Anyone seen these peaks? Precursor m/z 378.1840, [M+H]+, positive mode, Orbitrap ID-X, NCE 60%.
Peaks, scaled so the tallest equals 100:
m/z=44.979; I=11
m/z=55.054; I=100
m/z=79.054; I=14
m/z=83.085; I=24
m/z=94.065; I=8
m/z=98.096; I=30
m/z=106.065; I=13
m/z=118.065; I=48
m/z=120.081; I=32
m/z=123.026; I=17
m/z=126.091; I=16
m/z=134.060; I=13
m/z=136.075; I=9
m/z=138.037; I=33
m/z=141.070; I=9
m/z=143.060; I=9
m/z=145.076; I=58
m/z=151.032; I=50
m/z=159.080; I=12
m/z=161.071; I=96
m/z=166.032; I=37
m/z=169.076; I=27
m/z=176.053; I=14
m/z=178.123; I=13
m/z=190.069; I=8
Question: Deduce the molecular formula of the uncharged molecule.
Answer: C19H27N3O3S
Question: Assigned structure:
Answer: CCCCN1N=C(C(=O)N2CCCCCC2)S(=O)(=O)c2ccc(C)cc21
Question: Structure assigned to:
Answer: 1-AZEPANYL(1-BUTYL-7-METHYL-4,4-DIOXIDO-1H-4,1,2-BENZOTHIADIAZIN-3-YL)METHANONE
